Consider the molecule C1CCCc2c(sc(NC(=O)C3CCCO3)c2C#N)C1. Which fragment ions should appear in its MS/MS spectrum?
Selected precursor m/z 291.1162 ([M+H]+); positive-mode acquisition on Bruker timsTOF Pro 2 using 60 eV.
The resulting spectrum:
71.0491  100 = C4H7O+; 91.0534  14; 103.0528  5; 105.0439  5; 115.0537  14; 117.0578  5; 119.0640  4; 122.0061  16 = C6H4NS+; 130.0652  8; 137.0158  9 = C6H5N2S+; 139.0329  5; 142.0534  5; 143.0599  5; 143.0738  7; 157.0770  9; 169.0768  5
